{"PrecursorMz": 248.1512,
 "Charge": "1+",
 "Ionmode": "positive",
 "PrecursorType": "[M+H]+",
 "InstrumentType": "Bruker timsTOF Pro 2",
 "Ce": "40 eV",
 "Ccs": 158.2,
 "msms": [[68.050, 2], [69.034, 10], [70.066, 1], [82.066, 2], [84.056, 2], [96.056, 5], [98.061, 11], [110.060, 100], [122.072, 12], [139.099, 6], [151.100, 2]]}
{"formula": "C12H17N5O", "smiles": "Cc1nc(CNC2CCc3ncnn3C2)oc1C", "name": "N-[(4,5-dimethyl-1,3-oxazol-2-yl)methyl]-5H,6H,7H,8H-[1,2,4]triazolo[1,5-a]pyridin-6-amine"}
